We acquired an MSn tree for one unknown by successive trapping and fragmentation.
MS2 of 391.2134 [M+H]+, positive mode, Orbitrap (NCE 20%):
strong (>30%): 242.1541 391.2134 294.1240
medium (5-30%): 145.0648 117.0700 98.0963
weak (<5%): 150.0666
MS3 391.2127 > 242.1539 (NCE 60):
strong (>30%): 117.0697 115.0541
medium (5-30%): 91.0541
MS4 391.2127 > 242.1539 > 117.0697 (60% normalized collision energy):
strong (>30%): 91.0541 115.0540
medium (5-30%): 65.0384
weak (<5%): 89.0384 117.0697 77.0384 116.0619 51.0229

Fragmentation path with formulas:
C23H27N4O2+ -(C7H7N3O)-> C16H20NO+ -(C7H11NO)-> C9H9+
formula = C23H26N4O2
smiles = Cc1cn2nc(OCC3CCN(C(=O)C4(c5ccccc5)CC4)CC3)ccc2n1
